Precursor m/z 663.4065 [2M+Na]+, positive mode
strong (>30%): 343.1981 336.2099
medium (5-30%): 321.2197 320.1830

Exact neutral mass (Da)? 320.2100. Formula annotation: C18H28N2O3. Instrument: Bruker timsTOF Pro 2. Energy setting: 20 eV. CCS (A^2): 246.4.
